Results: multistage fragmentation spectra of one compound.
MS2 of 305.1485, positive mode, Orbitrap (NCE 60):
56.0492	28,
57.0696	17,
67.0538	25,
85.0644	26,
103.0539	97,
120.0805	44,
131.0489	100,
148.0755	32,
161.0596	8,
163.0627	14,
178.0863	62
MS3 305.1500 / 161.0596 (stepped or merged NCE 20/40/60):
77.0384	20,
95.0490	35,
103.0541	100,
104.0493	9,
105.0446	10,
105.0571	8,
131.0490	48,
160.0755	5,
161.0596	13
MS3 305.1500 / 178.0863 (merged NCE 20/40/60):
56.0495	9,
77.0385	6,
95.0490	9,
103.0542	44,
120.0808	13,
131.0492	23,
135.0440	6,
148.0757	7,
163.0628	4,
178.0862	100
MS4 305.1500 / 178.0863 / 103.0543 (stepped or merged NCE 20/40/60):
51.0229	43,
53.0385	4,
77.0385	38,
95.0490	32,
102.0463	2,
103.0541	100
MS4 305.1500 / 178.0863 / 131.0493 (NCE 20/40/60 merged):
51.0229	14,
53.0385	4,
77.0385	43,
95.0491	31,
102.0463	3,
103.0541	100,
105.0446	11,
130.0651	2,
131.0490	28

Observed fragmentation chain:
C16H21N2O4+, minus C6H12N2O2 gives C10H9O2+
C16H21N2O4+, minus C6H9NO2 gives C10H12NO2+, minus C2H5NO2 gives C8H7+
C16H21N2O4+, minus C6H9NO2 gives C10H12NO2+, minus CH5NO gives C9H7O+
What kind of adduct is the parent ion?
[M+H-H2O]+
Identify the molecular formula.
C16H22N2O5
Canonical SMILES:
CC(O)(CNC(=O)NC1CCOCC1)c1ccc2c(c1)OCO2
